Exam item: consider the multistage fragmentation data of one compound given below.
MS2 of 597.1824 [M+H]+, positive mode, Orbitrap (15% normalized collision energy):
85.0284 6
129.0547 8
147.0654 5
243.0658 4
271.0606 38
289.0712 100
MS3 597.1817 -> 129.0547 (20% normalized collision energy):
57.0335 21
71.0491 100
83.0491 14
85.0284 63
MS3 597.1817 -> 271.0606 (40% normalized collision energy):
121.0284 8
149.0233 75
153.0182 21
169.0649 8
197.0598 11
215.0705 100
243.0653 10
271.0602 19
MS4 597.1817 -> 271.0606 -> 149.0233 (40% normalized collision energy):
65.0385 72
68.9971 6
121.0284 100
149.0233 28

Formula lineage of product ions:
C27H33O15+ -(C21H24O12)-> C6H9O3+
C27H33O15+ -(C12H22O10)-> C15H11O5+ -(C7H6O2)-> C8H5O3+
formula	C27H32O15
class	Flavonoid glycosides
smiles	CC1OC(OCC2OC(Oc3cc(O)cc4c3C(=O)C(O)(Cc3ccc(O)cc3)O4)C(O)C(O)C2O)C(O)C(O)C1O
